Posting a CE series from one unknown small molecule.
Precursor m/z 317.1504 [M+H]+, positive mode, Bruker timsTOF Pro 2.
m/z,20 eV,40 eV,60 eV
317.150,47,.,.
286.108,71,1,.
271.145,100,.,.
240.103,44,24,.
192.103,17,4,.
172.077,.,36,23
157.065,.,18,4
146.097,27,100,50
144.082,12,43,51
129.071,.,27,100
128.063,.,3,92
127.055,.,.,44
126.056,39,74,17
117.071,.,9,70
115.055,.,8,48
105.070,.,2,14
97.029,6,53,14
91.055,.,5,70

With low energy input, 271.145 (C16H19N2O2+) is the prominent product ion; with high energy input, 129.071 (C10H9+) is.
Q: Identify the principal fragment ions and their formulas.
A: 286.108 C16H16NO4+, 271.145 C16H19N2O2+, 240.103 C15H14NO2+, 192.103 C11H14NO2+, 172.077 C11H10NO+, 157.065 C11H9O+, 146.097 C10H12N+, 144.082 C10H10N+
Q: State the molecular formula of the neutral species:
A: C17H20N2O4
Q: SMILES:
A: CNC(=O)C1(C(=O)N2CCC(C(=O)O)(c3ccccc3)C2)CC1
